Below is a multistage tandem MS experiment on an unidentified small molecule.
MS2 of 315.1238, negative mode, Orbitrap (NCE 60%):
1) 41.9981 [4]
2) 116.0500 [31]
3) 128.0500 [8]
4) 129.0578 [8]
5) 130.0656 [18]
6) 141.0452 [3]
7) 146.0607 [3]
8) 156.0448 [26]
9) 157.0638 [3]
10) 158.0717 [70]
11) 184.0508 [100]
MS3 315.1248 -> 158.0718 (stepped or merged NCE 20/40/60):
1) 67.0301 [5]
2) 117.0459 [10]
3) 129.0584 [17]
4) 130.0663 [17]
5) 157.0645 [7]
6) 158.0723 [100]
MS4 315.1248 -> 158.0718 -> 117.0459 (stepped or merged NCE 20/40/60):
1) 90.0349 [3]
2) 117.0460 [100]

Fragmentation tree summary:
C19H15N4O- -(C10H7NO)-> C9H8N3- -(C2H3N)-> C7H5N2-
{"adduct": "[M-H]-", "formula": "C19H16N4O", "smiles": "O=C(Cn1ccc2ccccc21)Nc1ccc(-c2ccn[nH]2)cc1"}
